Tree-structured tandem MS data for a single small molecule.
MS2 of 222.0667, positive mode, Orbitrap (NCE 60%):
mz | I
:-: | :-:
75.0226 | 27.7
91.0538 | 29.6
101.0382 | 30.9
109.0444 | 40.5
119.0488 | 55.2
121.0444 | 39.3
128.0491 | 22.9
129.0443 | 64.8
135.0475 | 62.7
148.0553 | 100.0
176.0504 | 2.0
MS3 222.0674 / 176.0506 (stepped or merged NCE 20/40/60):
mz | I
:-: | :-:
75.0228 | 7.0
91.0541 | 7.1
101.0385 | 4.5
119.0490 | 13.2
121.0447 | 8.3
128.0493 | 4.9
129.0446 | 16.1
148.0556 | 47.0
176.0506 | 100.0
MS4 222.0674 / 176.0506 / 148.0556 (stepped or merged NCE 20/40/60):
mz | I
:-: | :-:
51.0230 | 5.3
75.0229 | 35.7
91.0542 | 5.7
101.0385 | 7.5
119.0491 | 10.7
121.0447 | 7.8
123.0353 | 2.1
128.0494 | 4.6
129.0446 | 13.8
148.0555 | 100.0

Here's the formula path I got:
C10H9FN3O2+, minus H2N2O gives C10H7FNO+, minus CO gives C9H7FN+
ADDUCT	[M+H]+
FORMULA	C10H8FN3O2
SMILES	Cc1cc(F)ccc1-n1cc(C(=O)O)nn1
